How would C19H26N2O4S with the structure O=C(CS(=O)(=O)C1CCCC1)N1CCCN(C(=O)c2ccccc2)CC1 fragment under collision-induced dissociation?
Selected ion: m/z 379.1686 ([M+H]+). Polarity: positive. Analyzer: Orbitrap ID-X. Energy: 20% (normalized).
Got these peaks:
105.0334 (100, C7H5O+), 205.1335 (11, C12H17N2O+), 247.1440 (11, C14H19N2O2+), 273.1270 (2, C12H21N2O3S+), 379.1681 (46, C19H27N2O4S+)
